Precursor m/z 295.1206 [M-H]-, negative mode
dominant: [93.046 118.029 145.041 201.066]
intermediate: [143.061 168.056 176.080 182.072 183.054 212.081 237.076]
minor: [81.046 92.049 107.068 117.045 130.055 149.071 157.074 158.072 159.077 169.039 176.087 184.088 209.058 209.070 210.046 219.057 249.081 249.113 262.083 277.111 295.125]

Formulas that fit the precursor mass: C8H18ClFN8O (+0.9 ppm), C16H16N4O2 (+1.9 ppm), C11H16F4N4O (+6.3 ppm); 29 CHNOPSFCl formulas within 10 ppm. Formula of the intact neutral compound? C16H16N4O2. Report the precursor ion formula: C16H15N4O2-. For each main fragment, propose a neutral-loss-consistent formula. 201.066 C11H9N2O2-; 145.041 C8H5N2O-; 93.046 C5H5N2-. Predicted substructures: amide, benzene ring. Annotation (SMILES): c1(C)cnc(C(=O)Nc2ccccc2C(=O)NC2CC2)cn1. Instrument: Bruker timsTOF Pro 2. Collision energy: 40 eV. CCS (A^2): 170.4.
